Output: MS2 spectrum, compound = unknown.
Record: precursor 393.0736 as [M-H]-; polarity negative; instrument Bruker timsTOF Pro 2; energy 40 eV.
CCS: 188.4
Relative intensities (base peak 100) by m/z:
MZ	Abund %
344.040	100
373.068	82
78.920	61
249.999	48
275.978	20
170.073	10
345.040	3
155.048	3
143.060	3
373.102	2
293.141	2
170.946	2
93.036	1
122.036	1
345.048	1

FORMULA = C17H20BrFN4O
GROUPS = amide, secondary amine, benzene ring, piperidine, pyrazole, aryl bromide
SMILES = Cc1cc(NC(=O)CC2CCNCC2F)n(-c2cccc(Br)c2)n1
